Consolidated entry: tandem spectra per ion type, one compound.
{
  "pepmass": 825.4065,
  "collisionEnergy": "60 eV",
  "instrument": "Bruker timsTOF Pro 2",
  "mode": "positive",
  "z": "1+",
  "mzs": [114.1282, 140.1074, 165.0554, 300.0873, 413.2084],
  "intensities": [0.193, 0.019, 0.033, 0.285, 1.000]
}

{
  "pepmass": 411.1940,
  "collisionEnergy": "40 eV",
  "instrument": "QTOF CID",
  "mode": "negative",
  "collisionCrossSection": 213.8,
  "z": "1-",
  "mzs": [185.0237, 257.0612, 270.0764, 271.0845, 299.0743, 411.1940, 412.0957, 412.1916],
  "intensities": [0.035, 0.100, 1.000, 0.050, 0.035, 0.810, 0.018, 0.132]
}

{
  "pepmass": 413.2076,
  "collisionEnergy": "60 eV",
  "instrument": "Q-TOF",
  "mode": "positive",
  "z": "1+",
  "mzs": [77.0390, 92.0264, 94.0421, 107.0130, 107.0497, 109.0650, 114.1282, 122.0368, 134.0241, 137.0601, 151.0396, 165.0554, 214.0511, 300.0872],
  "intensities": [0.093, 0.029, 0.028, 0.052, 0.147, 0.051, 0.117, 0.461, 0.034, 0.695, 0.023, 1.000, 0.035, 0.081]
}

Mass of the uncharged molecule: 412.1996 from 825.4065 as [2M+H]+, 412.2013 from 411.1940 as [M-H]-, 412.2003 from 413.2076 as [M+H]+.
{"formula": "C23H28N2O5", "fragments": "from the [2M+H]+ precursor, 413.2084 C23H29N2O5+, 300.0873 C16H14NO5+, 165.0554 C9H9O3+, 114.1282 C7H16N+", "smiles": "CCC1CCCN(C(=O)c2cc(NC(=O)c3cc(OC)cc(OC)c3)ccc2O)C1"}
